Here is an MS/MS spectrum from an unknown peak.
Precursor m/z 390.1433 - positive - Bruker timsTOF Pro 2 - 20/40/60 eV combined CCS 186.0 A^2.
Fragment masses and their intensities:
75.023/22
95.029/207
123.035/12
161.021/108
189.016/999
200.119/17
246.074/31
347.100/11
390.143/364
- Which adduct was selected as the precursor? [M+H]+
- what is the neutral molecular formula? C20H18F3N3O2
- Proposed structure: N#Cc1ccccc1N1CCCN(C(=O)c2ccc(OC(F)(F)F)cc2)CC1
